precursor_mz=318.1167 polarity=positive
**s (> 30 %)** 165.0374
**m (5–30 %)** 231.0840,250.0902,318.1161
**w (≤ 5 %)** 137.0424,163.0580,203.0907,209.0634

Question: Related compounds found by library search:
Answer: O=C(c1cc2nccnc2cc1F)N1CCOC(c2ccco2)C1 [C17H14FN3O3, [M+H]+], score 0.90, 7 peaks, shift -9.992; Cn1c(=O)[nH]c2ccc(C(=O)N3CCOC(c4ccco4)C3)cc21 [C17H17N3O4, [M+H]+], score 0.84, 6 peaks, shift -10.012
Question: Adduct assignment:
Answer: [M+H]+
Question: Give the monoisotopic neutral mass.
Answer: 317.1086
Question: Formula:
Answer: C17H19NO3S
Question: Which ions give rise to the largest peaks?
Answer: 250.0902 C13H16NO2S+; 165.0374 C9H9OS+; 137.0424 C8H9S+
Question: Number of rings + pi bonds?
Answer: 9
Question: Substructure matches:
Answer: amide, thioether, benzene ring, morpholine, furan
Question: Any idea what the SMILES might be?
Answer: CSc1ccc(C)c(C(=O)N2CCOC(c3ccco3)C2)c1
Question: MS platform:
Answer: Bruker timsTOF Pro 2
Question: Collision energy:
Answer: 20 eV
Question: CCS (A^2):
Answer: 172.6
